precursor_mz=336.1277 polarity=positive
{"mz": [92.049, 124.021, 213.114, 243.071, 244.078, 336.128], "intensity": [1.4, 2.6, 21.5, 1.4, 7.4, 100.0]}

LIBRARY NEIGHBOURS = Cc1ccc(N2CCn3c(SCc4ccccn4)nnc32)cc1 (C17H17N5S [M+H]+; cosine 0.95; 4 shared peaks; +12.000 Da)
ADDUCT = [M+H]+
FORMULA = C18H17N5S
PRECURSOR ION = C18H18N5S+
FRAGMENTS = 244.078 C12H12N4S+, 213.114 C12H13N4+
RDBE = 13
GROUPS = thioether; benzene ring; pyridine; indole
SMILES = c12ccccc1[nH]cc2-c1nnc(SCc2cccnc2)n1CC
INSTRUMENT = Orbitrap ID-X
COLLISION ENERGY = NCE 20%
